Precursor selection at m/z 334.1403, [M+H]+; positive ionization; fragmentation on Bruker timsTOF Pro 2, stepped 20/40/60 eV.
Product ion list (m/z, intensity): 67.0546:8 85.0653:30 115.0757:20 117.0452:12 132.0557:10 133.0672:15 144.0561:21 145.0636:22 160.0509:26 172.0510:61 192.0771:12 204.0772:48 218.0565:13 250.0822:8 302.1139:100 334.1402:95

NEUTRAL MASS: 333.1325
FORMULA: C16H19N3O5
FRAGMENTS: 302.1139 C15H16N3O4+; 204.0772 C10H10N3O2+; 172.0510 C9H6N3O+
SMILES: COC(=O)c1cnn2ccc(NC(=O)COCC3CCCO3)cc12
